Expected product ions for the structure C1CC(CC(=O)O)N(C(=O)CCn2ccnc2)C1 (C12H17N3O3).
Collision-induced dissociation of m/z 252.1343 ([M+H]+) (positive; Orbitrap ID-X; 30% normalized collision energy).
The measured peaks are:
peakList <- data.frame(mz = c(70.065, 114.055, 141.066, 184.097, 252.134),
  i = c(25, 221, 61, 999, 100))
